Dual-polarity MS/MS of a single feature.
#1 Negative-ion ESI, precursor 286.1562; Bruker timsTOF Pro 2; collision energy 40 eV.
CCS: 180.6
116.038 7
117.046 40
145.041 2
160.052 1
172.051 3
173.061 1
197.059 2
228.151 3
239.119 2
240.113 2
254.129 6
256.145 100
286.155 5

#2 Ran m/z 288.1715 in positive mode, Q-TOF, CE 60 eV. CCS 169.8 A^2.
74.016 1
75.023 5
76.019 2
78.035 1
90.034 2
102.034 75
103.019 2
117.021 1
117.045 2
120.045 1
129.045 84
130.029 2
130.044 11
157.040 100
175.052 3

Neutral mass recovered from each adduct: 287.1635 from 286.1562 as [M-H]-; 287.1642 from 288.1715 as [M+H]+.
Anyone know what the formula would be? C16H21N3O2. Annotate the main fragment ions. from the [M-H]- precursor, 256.145 C15H18N3O-, 254.129 C15H16N3O-, 117.046 C7H5N2-, 116.038 C7H4N2-. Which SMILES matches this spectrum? C(O)c1nc2c(C(=O)N3CCCC(C)CC3)cccc2[nH]1.
